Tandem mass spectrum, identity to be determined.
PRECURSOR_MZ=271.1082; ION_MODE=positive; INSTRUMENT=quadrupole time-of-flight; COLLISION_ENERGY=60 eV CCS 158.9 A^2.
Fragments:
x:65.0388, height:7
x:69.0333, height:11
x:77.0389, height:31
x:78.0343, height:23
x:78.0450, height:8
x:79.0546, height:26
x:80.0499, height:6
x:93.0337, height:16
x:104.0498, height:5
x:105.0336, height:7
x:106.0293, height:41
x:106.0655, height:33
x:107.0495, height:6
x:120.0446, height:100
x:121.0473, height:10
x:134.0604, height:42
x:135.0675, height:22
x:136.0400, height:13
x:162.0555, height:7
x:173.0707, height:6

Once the [M+H]+ adduct is accounted for, M = 271.1082 - 1.0073 = 270.1009 Da.
Formula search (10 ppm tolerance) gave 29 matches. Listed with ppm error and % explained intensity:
C8H14N8OS -0.8 ppm, 96%
C15H14N2O3 +1.8 ppm, 96%
C9H15N6O2P +5.6 ppm, 98%
C8H11FN8O2 +7.5 ppm, 98%
Tie-break: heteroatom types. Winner C15H14N2O3 (+1.8 ppm, RDBE 10); runner-up C9H15N6O2P needs more element kinds.
Product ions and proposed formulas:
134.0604 C8H8NO+, loss of C7H7NO2
120.0446 C7H6NO+, loss of C8H9NO2
106.0655 C7H8N+, loss of C8H7NO3
106.0293 C6H4NO+, loss of C9H11NO2
77.0389 C6H5+, loss of C9H10N2O3; phenyl
Substructures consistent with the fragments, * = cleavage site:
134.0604 *N1CCOc2ccccc21
106.0293 *c1cc(C2CC2)on1
77.0389 *c1ccccc1*
Best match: 4-(5-cyclopropyl-1,2-oxazole-3-carbonyl)-3,4-dihydro-2H-1,4-benzoxazine (C15H14N2O3), SMILES O=C(c1cc(C2CC2)on1)N1CCOc2ccccc21
